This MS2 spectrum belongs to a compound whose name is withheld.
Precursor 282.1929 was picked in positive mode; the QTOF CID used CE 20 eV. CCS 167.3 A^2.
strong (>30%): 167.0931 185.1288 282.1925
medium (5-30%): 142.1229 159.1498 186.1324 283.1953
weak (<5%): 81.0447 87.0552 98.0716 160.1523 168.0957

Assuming [M+H]+, subtracting the adduct gives 282.1929 - 1.0073 = 281.1856 Da for the neutral.
Neutral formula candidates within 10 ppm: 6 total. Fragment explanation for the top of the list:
C13H23N5O2 +1.6 ppm, 87%
C11H28N3O3P -4.3 ppm, 34%
C8H24ClN9 +4.6 ppm, 34%
C12H28ClN3O2 -4.9 ppm, 30%
C12H27NO6 +6.4 ppm, 18%
The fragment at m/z 185.1288 argues against C8H24ClN9, since only C13H23N5O2 gives a fit, namely C9H17N2O2+.
Preferred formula C13H23N5O2 -- +1.6 ppm, RDBE 5, strongest fragment support.
Observed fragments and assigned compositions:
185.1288 C9H17N2O2+, loss of C4H7N3
167.0931 C7H11N4O+, loss of C6H13NO
159.1498 C8H19N2O+, loss of C5H5N3O
142.1229 C8H16NO+, loss of C5H8N4O
98.0716 C4H8N3+, loss of C9H16N2O2
Substructures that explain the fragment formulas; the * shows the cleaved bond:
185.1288 *C(=O)NCCN1CC(C)OC(C)C1
167.0931 *CCNC(=O)NCc1cc[nH]n1
159.1498 *NCCN1CC(C)OC(C)C1
142.1229 *CCN1CC(C)OC(C)C1
Formula C13H23N5O2 - structure CC1CN(CCNC(=O)NCc2cc[nH]n2)CC(C)O1.
